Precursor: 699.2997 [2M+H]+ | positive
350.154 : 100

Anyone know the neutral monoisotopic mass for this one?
349.1460
What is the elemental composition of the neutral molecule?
C17H23N3O3S
MS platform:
Bruker timsTOF Pro 2
Collision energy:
20 eV
Collision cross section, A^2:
261.0
